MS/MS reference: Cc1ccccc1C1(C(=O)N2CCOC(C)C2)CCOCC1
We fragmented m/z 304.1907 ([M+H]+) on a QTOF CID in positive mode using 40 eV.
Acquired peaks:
above 30% of base peak: [105.0703 [C8H9+] 117.0706 [C9H9+] 119.0859 [C9H11+] 131.0862 [C10H11+] 142.0783 [C11H10+] 145.1016 [C11H13+] 157.1017 [C12H13+]]
5-30%: [129.0706 [C10H9+]]
CCS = 163.8
